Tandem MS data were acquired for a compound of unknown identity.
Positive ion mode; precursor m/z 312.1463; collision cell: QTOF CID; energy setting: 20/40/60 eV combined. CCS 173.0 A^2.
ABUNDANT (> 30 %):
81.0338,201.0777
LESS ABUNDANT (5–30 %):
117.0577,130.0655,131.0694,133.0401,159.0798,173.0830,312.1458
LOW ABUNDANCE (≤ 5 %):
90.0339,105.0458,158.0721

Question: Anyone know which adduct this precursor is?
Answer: [M+H]+
Question: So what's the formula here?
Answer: C16H17N5O2
Question: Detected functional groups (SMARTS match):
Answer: urea; pyridine; furan; pyrazole
Question: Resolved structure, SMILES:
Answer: CN(Cc1ccco1)C(=O)NCc1ccnc(-n2cccn2)c1
